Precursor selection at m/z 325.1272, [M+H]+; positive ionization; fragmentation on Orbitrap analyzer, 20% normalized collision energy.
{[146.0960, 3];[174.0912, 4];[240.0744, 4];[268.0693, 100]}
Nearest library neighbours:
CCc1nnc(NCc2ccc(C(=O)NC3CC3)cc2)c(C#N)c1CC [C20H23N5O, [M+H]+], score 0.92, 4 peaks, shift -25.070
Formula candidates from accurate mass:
C15H15F3N4O (+0.4 ppm), C12H16F4N4O2 (-3.1 ppm), C12H22ClFN4OS (+3.8 ppm), C11H17N8O2P (-4.0 ppm); 27 CHNOPSFCl formulas within 5 ppm
So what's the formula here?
C15H15F3N4O
Identify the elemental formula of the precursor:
C15H16F3N4O+
Assign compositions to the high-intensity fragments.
268.0693 C12H9F3N3O+; 240.0744 C11H9F3N3+; 174.0912 C11H12NO+; 146.0960 C10H12N+
What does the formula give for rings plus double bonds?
9
What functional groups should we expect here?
amide; benzene ring; pyrazole; trifluoromethyl
Candidate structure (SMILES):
Nc1cn(Cc2ccc(C(=O)NC3CC3)cc2)nc1C(F)(F)F
